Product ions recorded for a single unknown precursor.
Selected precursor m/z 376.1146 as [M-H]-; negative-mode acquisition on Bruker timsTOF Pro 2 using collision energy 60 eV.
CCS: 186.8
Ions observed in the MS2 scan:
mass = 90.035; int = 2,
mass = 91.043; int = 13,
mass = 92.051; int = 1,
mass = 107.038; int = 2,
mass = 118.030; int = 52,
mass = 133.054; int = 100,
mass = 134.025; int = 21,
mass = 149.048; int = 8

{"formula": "C18H20FN3O3S", "smiles": "CC(=O)Nc1ccc(S(=O)(=O)N2CCN(c3ccccc3F)CC2)cc1", "name": "N-(4-{[4-(2-fluorophenyl)piperazin-1-yl]sulfonyl}phenyl)acetamide"}
